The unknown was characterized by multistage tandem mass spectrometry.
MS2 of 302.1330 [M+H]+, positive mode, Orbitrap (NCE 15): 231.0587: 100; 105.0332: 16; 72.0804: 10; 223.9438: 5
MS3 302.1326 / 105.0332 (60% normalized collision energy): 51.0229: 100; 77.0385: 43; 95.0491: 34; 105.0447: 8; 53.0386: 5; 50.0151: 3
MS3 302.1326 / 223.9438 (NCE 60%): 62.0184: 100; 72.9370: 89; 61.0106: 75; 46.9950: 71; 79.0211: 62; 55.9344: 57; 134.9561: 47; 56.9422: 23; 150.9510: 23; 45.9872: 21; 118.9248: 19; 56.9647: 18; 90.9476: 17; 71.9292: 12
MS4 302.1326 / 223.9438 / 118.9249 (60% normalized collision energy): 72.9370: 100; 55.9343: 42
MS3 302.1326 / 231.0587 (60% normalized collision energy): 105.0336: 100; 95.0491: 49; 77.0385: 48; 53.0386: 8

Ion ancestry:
C16H20N3OS+, minus C9H15N3S gives C7H5O+
C16H20N3OS+, minus C4H9N gives C12H11N2OS+
1. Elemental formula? C16H19N3OS
2. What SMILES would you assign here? Cc1nc(NC(=O)c2ccccc2)sc1CN1CCCC1
